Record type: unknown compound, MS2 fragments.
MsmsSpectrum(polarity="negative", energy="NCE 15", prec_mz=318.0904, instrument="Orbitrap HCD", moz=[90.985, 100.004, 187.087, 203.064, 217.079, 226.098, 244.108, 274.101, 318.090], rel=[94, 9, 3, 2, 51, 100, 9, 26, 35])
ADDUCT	[M-H]-
NEUTRAL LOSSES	CO2 (carbon dioxide) to 274.101
FORMULA	C15H17N3O3S
RDBE	9
SMILES	N(CC(=O)O)C(=O)CSc1nc2c(cc1C#N)CCCCC2
